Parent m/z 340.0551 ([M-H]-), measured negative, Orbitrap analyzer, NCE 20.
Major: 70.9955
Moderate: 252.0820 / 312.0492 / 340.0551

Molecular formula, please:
C17H12FN3O2S
Proposed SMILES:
Cc1nnsc1C(=O)Nc1ccc(C(=O)c2ccc(F)cc2)cc1
